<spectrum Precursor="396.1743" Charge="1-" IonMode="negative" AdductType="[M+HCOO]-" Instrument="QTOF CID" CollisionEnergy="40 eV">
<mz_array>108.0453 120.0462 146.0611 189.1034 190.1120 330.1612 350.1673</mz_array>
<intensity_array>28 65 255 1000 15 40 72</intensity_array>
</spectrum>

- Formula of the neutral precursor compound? C18H23F2N3O2
- Which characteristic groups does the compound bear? urea, pyridine, piperidine
- What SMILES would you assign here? O=C(NC1CCC(F)(F)CC1)N1CC2CC(C1)c1cccc(=O)n1C2
